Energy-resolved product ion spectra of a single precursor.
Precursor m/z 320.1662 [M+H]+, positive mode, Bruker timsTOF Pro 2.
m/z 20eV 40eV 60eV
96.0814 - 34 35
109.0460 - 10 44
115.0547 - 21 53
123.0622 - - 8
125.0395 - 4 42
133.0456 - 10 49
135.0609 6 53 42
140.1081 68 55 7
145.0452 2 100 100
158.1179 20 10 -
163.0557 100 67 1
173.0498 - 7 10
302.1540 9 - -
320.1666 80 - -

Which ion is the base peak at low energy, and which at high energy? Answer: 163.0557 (C10H8FO+) and 145.0452 (C10H6F+), respectively.
Q: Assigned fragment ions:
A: 163.0557 C10H8FO+, 158.1179 C8H16NO2+, 145.0452 C10H6F+, 140.1081 C8H14NO+, 135.0609 C9H8F+, 133.0456 C9H6F+, 115.0547 C9H7+, 109.0460 C7H6F+
Q: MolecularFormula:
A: C18H22FNO3
Q: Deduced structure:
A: O=C(O)CCC1CCCN(C(=O)C2CC2c2cccc(F)c2)C1
Q: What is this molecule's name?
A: 3-{1-[2-(3-fluorophenyl)cyclopropanecarbonyl]piperidin-3-yl}propanoic acid
